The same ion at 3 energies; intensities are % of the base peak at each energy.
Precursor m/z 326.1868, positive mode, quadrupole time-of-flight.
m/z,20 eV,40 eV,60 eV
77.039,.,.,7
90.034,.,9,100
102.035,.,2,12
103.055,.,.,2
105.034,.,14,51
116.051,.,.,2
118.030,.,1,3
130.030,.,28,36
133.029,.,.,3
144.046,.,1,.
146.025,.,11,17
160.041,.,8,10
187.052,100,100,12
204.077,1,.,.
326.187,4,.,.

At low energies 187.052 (C10H7N2O2+) dominates the spectrum; 90.034 (C6H4N+) does so at high energies.
adduct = [M+H]+
fragments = 187.052 C10H7N2O2+, 130.030 C8H4NO+, 105.034 C7H5O+, 102.035 C7H4N+, 90.034 C6H4N+
formula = C19H23N3O2
smiles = c1(-c2nnc(C)o2)ccccc1C(=O)NC1CC1C1CCCCC1
